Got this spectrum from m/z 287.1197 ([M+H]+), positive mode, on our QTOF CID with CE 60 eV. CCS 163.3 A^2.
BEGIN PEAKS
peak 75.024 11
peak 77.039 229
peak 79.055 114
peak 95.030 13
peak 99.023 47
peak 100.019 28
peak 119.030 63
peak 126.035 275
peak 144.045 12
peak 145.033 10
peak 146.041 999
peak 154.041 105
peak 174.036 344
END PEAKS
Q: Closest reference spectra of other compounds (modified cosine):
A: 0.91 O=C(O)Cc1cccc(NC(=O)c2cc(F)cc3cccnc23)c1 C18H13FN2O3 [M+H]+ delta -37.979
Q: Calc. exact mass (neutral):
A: 286.1118
Q: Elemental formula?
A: C16H15FN2O2
Q: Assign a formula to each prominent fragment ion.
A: 174.036 C10H5FNO+, 146.041 C9H5FN+
Q: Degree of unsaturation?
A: 10
Q: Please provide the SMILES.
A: C1(NC(=O)c2cc(F)cc3cccnc23)C=CC(CO)C1
